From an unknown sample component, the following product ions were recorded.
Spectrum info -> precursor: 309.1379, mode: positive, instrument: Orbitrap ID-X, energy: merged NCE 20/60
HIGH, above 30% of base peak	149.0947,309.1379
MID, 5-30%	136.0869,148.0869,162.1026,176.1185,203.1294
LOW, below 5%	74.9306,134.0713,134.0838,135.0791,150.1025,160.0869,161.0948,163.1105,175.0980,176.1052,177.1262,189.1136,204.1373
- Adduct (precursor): [M+H]+
- Neutral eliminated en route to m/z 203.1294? C3H6O2S
- Elemental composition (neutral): C14H20N4O2S
- Please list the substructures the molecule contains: aniline nitrogen, sulfonamide, piperazine, pyrimidine
- Structure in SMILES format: O=S(=O)(C1CC1)N1CCN(c2ncnc3c2CCC3)CC1
